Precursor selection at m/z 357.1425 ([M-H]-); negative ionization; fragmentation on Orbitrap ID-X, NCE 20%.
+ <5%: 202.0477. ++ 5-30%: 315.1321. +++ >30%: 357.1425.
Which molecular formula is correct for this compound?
C17H21F3N2O3
Major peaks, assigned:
315.1321 C15H18F3N2O2-
Annotated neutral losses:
C2H2O (ketene) to 315.1321
What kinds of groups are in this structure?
amide; alcohol; benzene ring; trifluoromethyl
Resolved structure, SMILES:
CC(=O)Nc1cc(C(=O)NC2CCC(CO)CC2)cc(C(F)(F)F)c1
